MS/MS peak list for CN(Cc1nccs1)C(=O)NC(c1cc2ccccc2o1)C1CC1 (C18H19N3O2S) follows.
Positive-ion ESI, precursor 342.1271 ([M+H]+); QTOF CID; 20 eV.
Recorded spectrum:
mz  intensity
135.0842  19
136.0916  7
143.0856  83
143.0891  12
171.0803  100
171.0864  25
298.1404  12
342.1284  19
CCS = 173.8
